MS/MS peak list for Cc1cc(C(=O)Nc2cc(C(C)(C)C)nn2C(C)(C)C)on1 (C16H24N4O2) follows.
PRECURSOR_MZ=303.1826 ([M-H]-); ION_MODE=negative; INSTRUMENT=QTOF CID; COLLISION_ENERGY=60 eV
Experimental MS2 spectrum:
      m/z     Abund
  78.0216        12
 118.0660        14
 146.0722       100
 148.0516        21
 148.0881        14
 161.0953        36
 162.1037        13
 164.0827        24
CCS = 183.7
